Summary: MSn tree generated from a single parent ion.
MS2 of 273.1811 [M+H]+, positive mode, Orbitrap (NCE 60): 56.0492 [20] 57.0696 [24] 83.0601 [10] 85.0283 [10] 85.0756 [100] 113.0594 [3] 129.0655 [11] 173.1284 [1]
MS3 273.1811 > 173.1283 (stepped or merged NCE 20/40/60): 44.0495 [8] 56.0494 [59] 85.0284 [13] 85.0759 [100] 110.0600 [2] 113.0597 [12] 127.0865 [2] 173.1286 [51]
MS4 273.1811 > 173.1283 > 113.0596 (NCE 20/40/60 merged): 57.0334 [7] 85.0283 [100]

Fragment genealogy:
C13H25N2O4+ -(C5H8O2)-> C8H17N2O2+ -(C2H8N2)-> C6H9O2+
{"formula": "C13H24N2O4", "smiles": "O(CC)C(=O)CC1CN(C(=O)OC(C)(C)C)CCN1"}
